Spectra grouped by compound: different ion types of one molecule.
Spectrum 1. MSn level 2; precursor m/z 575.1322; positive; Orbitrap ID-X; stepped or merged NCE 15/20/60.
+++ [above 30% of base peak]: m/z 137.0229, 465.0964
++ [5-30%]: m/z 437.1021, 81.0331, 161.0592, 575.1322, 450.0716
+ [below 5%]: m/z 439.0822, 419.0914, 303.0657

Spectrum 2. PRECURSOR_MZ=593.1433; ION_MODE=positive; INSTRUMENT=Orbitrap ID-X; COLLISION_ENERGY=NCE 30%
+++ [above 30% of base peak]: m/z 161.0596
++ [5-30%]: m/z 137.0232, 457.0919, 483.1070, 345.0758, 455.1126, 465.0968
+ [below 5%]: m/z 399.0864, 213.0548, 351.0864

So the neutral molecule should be 592.1355 from 575.1322 as [M+H-H2O]+; 592.1360 from 593.1433 as [M+H]+.
{"formula": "C34H24O10", "fragments": "from the [M+H]+ precursor, 483.1070 C28H19O8+; 457.0919 C26H17O8+; 345.0758 C21H13O5+; 161.0596 C10H9O2+; 137.0232 C7H5O3+", "smiles": "C12(c3ccc(O)cc3O)Oc3cc(-c4cc5ccc(O)cc5o4)cc(O)c3C3C(=O)C4(C)CC(c5ccc(O)cc5O4)C31O2", "name": "Mulberrofuran q"}
